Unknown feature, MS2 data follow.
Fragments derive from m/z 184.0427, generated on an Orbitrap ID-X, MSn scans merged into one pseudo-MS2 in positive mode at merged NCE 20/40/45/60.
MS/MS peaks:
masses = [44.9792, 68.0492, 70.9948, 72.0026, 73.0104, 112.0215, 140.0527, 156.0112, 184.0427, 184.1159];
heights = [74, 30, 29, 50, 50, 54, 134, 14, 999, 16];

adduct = [M+H]+
fragments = 140.0527 C7H10NS+; 112.0215 C5H6NS+
neutral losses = CO2 (carbon dioxide) to 140.0527
formula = C8H9NO2S
groups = carboxylic acid; thiazole
smiles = Cc1nc(C2CC2)sc1C(=O)O
name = 2-cyclopropyl-4-methyl-1,3-thiazole-5-carboxylic acid
